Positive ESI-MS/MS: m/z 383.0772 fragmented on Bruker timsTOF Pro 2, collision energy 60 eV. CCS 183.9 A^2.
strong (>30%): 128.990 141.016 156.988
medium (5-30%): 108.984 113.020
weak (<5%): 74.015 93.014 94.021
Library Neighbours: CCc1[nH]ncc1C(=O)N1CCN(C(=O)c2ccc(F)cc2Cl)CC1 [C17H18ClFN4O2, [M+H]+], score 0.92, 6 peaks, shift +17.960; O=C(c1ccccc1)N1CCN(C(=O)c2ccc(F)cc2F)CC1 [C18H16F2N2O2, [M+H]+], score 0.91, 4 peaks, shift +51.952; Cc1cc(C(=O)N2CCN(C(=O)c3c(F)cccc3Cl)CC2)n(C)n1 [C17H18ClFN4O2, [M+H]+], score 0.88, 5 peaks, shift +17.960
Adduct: [M+H]+
Formula: C18H14ClF3N2O2
Smiles: O=C(c1cccc(F)c1Cl)N1CCN(C(=O)c2c(F)cccc2F)CC1
